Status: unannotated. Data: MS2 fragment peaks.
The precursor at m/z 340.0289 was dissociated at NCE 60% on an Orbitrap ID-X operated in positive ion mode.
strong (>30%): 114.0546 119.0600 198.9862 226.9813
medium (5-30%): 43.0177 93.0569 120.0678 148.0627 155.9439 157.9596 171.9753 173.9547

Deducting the [M+H]+ adduct from the precursor gives 340.0289 - 1.0073 = 339.0216 Da.
Elemental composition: C13H14BrN3O3, -0.7 ppm, RDBE 8.
Main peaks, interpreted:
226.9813 C8H8BrN2O+, loss of C5H7NO2
198.9862 C7H8BrN2+, loss of C6H7NO3
119.0600 C7H7N2+, loss of C6H8BrNO3
114.0546 C5H8NO2+, loss of C8H7BrN2O
43.0177 C2H3O+, loss of C11H12BrN3O2
Parts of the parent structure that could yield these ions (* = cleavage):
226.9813 *CC(=O)N(C)c1ccc(Br)cn1
114.0546 *OCc1cc(C)on1
So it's Cc1cc(COCC(=O)N(C)c2ccc(Br)cn2)no1, which fits C13H14BrN3O3.
